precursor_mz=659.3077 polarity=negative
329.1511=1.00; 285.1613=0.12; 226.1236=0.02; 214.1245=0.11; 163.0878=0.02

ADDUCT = [2M-H]-
FORMULA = C18H22N2O4
PRECURSOR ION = C36H43N4O8-
SMILES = CC(NC(=O)c1ccc(NC(=O)CC2=CCCCC2)cc1)C(=O)O
INSTRUMENT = Bruker timsTOF Pro 2
COLLISION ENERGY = stepped 20/40/60 eV
CCS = 261.4
